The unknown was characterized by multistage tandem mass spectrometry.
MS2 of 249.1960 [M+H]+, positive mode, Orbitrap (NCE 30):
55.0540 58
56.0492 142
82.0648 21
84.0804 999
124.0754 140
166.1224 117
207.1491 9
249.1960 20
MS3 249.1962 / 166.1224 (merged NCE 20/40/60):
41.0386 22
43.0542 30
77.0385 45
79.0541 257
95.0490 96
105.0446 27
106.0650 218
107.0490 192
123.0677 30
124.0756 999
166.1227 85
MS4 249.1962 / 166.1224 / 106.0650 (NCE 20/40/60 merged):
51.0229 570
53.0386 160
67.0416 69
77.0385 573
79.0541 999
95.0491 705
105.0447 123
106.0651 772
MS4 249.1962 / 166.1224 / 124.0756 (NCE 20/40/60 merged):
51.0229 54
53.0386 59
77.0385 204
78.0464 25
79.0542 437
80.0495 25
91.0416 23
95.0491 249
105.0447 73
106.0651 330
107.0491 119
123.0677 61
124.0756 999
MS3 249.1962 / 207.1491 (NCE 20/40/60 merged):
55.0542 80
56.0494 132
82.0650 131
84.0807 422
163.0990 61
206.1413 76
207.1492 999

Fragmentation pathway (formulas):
C15H25N2O+, minus C5H9N gives C10H16NO+, minus C3H8O gives C7H8N+
C15H25N2O+, minus C5H9N gives C10H16NO+, minus C3H6 gives C7H10NO+
C15H25N2O+, minus C3H6 gives C12H19N2O+
Question: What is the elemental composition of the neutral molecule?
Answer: C15H24N2O
Question: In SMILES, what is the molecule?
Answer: Cc1cc(N)c(OC(C)C)cc1C1CCNCC1
Question: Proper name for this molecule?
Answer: 2-isopropoxy-5-methyl-4-(piperidin-4-yl)aniline
